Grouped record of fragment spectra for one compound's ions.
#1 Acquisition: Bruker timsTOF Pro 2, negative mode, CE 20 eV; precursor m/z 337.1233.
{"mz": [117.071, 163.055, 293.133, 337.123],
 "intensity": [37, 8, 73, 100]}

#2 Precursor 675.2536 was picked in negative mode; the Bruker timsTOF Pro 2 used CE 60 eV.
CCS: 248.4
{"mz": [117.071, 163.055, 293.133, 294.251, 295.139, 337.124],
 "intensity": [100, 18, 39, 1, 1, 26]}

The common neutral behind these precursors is 338.1306 from 337.1233 as [M-H]-, 338.1304 from 675.2536 as [2M-H]-.
Question: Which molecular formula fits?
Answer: C16H22N2O4S
Question: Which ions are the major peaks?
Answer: from the [M-H]- precursor, 293.133 C15H21N2O2S-, 163.055 C5H11N2O2S-, 117.071 C9H9-
Question: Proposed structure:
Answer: CC1CCN(S(=O)(=O)N2CC(C(=O)O)C(c3ccccc3)C2)C1
